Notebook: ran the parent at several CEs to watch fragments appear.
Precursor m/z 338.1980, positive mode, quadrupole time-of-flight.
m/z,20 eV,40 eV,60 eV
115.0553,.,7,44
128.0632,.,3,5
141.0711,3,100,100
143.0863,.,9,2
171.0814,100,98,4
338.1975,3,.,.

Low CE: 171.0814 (C12H11O+) most intense. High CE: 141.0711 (C11H9+) most intense.
What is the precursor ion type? [M+H]+
Elemental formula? C19H23N5O
Annotated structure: COc1ccc2ccccc2c1CN1CCC(n2cc(CN)nn2)C1
